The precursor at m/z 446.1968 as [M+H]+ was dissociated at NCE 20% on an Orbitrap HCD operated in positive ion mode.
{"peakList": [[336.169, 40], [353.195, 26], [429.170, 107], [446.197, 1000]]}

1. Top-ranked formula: C20H27N7O3S
2. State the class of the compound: Diazinanes / Piperazines
3. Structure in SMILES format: C1CN(S(=O)(=O)CC)CCN1c1ccc(Nc2ncc(C(N)=O)c(NC3CC3)n2)cc1
4. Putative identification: Cerdulatinib
